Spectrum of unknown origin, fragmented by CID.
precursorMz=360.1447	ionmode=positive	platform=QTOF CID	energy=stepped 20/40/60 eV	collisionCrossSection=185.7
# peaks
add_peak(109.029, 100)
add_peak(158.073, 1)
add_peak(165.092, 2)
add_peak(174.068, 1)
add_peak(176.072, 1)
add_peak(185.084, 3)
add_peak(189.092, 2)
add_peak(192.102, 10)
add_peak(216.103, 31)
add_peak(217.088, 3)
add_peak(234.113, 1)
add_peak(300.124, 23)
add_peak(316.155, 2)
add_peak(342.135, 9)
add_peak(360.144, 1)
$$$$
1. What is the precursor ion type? [M+H]+
2. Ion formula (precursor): C19H22NO6+
3. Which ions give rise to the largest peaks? 342.135 C19H20NO5+, 300.124 C17H18NO4+, 216.103 C13H14NO2+, 192.102 C11H14NO2+, 185.084 C12H11NO+, 109.029 C6H5O2+
4. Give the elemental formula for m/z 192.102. C11H14NO2+
5. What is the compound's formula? C19H21NO6
6. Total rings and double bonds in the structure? 10
7. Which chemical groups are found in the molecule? carboxylic acid; amide; methoxy; benzene ring; furan
8. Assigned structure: COc1cc2c(cc1OC)C(CC(=O)O)N(C(=O)c1ccoc1C)CC2
